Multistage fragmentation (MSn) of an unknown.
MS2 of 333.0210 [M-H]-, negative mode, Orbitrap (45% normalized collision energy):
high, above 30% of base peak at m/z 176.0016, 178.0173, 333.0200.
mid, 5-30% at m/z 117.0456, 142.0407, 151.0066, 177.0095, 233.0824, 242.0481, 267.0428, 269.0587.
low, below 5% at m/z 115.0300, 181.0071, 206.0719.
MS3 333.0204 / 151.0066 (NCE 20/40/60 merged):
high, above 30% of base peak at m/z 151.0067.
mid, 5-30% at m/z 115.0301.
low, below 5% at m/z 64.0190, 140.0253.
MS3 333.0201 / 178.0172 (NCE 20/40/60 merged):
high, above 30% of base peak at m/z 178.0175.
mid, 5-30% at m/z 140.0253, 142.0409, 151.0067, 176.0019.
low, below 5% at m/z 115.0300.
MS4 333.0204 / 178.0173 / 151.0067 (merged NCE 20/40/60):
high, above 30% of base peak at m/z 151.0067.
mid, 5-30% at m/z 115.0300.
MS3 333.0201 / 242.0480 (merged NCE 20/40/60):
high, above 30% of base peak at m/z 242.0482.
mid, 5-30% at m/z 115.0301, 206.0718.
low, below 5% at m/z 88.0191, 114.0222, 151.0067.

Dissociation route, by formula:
C14H10ClN4O2S-, minus C6H5NO2S gives C8H5ClN3-, minus CHN gives C7H4ClN2-
Formula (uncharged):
C14H11ClN4O2S
What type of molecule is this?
Benzene and substituted derivatives / Benzenesulfonamides
Structure, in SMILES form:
c1nc2c(Cl)cccc2nc1NS(=O)(=O)c1ccc(N)cc1
Which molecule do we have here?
Chlorsulfaquinoxaline
